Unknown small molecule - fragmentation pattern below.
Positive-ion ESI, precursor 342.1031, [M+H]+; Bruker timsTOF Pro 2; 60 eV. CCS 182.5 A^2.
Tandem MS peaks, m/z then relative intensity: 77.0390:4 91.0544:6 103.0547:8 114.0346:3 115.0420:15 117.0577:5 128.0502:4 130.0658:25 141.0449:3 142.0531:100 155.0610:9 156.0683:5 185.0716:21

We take [M+H]+, so the intact neutral weighs 342.1031 - 1.0073 = 341.0958 Da.
There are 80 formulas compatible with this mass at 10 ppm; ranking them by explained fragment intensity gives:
C16H12F5N3 +2.0 ppm, 100%
C14H9F2N9 +2.7 ppm, 100%
C16H15N5O2S +3.5 ppm, 100%
C12H15N5O7 -3.9 ppm, 100%
Both C16H15N5O2S and C16H12F5N3 account for the product ions equally. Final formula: C16H15N5O2S (+3.5 ppm, RDBE 12).
Going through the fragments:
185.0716 C11H9N2O+, loss of C5H7N3OS
156.0683 C10H8N2+, loss of C6H8N3O2S
155.0610 C10H7N2+, loss of C6H9N3O2S
142.0531 C9H6N2+, loss of C7H10N3O2S
91.0544 C7H7+, loss of C9H9N5O2S
77.0390 C6H5+, loss of C10H11N5O2S; phenyl
Likely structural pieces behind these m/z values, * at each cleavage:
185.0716 *c1nn(-c2cccc(C)c2)ccc1=O
91.0544 *c1cccc(C)c1
77.0390 *c1cccc(*)c1
Formula C16H15N5O2S - structure CCc1nnc(NC(=O)c2nn(-c3cccc(C)c3)ccc2=O)s1.
